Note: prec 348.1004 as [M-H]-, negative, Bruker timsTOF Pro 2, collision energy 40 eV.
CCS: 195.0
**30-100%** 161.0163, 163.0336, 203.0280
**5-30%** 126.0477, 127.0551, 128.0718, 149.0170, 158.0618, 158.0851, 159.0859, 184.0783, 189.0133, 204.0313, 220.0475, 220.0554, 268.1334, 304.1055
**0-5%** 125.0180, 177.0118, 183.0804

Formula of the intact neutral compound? C18H20ClNO4
Substructures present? carboxylic acid, amide, benzene ring, aryl chloride
Connectivity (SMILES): O=C(O)CN(C(=O)C1C2Cc3c(Cl)cccc3C21)C1CCOCC1
